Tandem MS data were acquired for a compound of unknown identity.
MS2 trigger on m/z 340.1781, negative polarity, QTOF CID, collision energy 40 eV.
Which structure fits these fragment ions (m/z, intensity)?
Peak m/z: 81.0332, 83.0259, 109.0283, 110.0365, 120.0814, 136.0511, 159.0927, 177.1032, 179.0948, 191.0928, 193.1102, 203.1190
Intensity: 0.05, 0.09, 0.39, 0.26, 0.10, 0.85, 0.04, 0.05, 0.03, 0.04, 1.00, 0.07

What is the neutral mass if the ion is [M-H]-? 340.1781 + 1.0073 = 341.1854 Da.
30 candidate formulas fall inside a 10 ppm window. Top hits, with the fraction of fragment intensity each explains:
C18H23N5O2 +0.6 ppm, 100%
C15H24FN5O3 -2.8 ppm, 100%
C16H28N3O3P -4.3 ppm, 100%
C17H28ClN3O2 -4.8 ppm, 100%
C15H27N5O2S -9.3 ppm, 100%
Coverage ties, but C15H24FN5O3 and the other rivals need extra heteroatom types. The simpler C18H23N5O2 is right (+0.6 ppm; RDBE 10).
Assign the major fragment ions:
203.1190 C12H15N2O-, loss of C6H7N3O
193.1102 C9H13N4O-, loss of C9H9NO
177.1032 C10H13N2O-, loss of C8H9N3O
159.0927 C10H11N2-, loss of C8H11N3O2
136.0511 C6H6N3O-, loss of C12H16N2O
120.0814 C8H10N-, loss of C10H12N4O2
110.0365 C4H4N3O-, loss of C14H18N2O
83.0259 C3H3N2O-, loss of C15H19N3O
81.0332 C5H5O-, loss of C13H17N5O
Which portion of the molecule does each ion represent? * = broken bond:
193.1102 *CN1CCN(c2ncc[nH]c2=O)CC1
177.1032 *N(*)CC(=O)Nc1c(C)cccc1C
120.0814 *Nc1c(C)cccc1C
110.0365 *N(*)c1ncc[nH]c1=O
The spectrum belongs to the C18H23N5O2 compound c1(=O)[nH]ccnc1N1CCN(CC(=O)Nc2c(C)cccc2C)CC1.
